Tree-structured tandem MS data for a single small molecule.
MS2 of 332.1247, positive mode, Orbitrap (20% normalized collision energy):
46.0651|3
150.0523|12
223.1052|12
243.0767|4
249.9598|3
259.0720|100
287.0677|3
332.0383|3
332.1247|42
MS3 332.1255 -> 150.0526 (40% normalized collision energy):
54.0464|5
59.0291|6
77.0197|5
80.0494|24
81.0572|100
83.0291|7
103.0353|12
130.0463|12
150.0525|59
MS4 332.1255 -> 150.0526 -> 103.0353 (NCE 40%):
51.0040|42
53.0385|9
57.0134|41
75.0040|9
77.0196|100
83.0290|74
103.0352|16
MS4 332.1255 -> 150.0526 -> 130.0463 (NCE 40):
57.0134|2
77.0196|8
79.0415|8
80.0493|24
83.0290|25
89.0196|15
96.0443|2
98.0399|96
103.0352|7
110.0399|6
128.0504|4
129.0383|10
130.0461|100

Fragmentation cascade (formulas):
C11H21F3N3O3S+ -(C5H14N2O3S)-> C6H7F3N+ -(CH2FN)-> C5H5F2+
C11H21F3N3O3S+ -(C5H14N2O3S)-> C6H7F3N+ -(FH)-> C6H6F2N+
ADDUCT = [M+H]+
FORMULA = C11H20F3N3O3S
SMILES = CCNC(=O)CN1CC(C(F)(F)F)C(S(=O)(=O)N(C)C)C1
